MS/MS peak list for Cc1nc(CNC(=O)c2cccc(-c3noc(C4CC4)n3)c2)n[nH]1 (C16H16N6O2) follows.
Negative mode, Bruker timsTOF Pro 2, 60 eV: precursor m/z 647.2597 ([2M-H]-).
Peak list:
82.041:2[C3H4N3-] 109.040:2[C5H5N2O-] 112.052:11 160.053:57[C8H6N3O-] 161.048:2 228.078:100[C12H10N3O2-] 255.100:24[C12H11N6O-] 323.127:20[C16H15N6O2-]
CCS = 239.8
